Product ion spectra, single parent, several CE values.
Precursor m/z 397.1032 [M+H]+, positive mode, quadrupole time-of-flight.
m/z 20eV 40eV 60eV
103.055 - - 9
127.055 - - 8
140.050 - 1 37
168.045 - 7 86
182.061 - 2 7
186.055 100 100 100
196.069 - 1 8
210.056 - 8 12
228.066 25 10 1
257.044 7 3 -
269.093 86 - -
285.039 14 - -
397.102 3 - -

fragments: 285.039 C16H10FO2S+, 269.093 C15H13N2O3+, 140.050 C10H6N+
formula: C21H17FN2O3S
smiles: c1cccc2oc(C(=O)Nc3c(C)noc3C)c(CSc3ccccc3F)c12
